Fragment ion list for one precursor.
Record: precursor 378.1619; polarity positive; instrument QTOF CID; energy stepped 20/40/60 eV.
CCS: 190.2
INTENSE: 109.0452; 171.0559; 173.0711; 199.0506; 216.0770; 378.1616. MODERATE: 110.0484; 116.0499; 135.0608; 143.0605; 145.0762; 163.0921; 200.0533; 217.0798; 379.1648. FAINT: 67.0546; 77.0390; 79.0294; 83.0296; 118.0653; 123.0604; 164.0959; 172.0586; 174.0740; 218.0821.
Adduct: [M+H]+
Formula: C22H20FN3O2
Smiles: O=C(NC1(Cc2cccc(F)c2)CCC1)c1cccc(Oc2cnccn2)c1
